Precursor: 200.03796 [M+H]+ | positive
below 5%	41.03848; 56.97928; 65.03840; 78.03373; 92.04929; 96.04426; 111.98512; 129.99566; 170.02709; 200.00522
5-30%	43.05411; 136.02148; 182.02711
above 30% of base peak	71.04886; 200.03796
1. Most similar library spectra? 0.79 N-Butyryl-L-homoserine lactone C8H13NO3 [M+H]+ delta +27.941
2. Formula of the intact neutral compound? C8H9NO3S
3. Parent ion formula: C8H10NO3S+
4. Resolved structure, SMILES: O=C(O)c1csc(C2CCCO2)n1
5. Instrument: Orbitrap ID-X, MSn scans merged into one pseudo-MS2
6. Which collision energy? NCE 20/40/45/60 merged
